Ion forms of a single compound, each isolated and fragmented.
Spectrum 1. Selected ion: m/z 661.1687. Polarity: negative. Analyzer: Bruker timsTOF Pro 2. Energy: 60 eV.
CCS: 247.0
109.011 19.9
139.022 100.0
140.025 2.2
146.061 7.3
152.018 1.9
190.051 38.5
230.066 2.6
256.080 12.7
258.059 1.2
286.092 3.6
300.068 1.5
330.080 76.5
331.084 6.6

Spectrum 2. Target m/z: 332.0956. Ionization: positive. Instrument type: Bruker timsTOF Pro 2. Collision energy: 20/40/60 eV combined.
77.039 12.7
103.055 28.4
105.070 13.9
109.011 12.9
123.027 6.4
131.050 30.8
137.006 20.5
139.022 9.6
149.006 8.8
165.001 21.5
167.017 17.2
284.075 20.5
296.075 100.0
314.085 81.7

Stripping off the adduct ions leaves 331.0880 from 661.1687 as [2M-H]-; 331.0883 from 332.0956 as [M+H]+.
Formula: C17H17NO4S
Fragments: from the [2M-H]- precursor, 330.080 C17H16NO4S-; 256.080 C15H14NOS-; 190.051 C10H8NO3-; 139.022 C7H7OS-; 109.011 C6H5S-
Smiles: O=C(O)c1cccc(CCNC(=O)c2cc3c(s2)CCOC3)c1
